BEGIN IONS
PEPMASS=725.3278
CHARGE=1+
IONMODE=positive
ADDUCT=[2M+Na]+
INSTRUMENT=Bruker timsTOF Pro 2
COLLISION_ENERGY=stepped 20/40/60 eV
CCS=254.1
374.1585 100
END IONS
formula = C19H21N5O2
